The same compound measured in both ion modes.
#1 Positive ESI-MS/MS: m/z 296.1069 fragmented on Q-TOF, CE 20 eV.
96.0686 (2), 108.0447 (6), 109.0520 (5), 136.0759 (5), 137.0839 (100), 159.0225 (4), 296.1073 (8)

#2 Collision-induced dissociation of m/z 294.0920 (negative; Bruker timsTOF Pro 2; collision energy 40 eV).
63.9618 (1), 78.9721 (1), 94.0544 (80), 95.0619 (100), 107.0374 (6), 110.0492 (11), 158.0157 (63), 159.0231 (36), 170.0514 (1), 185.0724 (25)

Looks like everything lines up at 295.0996 from 296.1069 as [M+H]+, 295.0993 from 294.0920 as [M-H]- neutral.
Q: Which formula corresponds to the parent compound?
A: C13H17N3O3S
Q: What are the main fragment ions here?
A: from the [M+H]+ precursor, 159.0225 C5H7N2O2S+; 137.0839 C8H11NO+; 136.0759 C8H10NO+; 109.0520 C6H7NO+; 108.0447 C6H6NO+
Q: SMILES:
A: O=S(=O)(Nc1ccccc1OCC)c1c(C)n[nH]c1C
Q: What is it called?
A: N-(2-ethoxyphenyl)-3,5-dimethyl-1H-pyrazole-4-sulfonamide
